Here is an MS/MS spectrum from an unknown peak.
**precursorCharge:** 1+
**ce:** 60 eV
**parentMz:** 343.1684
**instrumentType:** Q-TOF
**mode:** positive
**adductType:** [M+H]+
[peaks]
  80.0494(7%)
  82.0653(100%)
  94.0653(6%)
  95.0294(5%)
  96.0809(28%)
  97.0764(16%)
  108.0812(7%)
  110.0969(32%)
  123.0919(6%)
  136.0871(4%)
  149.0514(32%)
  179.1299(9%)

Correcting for [M+H]+, the parent compound comes out at 343.1684 - 1.0073 = 342.1611 Da.
Formula: C17H19FN6O, +2.0 ppm, RDBE 11 (one of 55 candidates at 10 ppm).
Taking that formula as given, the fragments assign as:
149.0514 C8H6FN2+, loss of C9H14N4O
123.0919 C7H11N2+, loss of C10H9FN4O
110.0969 C7H12N+, loss of C10H8FN5O
108.0812 C7H10N+, loss of C10H10FN5O
96.0809 C6H10N+, loss of C11H10FN5O
95.0294 C6H4F+, loss of C11H16N6O
94.0653 C6H8N+, loss of C11H12FN5O
82.0653 C5H8N+, loss of C12H12FN5O
80.0494 C5H6N+, loss of C12H14FN5O
Fragments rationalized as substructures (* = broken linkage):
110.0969 *CC1CCCN(C*)C1
108.0812 *CC1CCCN(C*)C1
95.0294 *c1ccccc1F
82.0653 *C1CCCN(*)C1
Match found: C17H19FN6O / Fc1ccccc1-c1noc(CN2CCCC(Cn3ccnn3)C2)n1
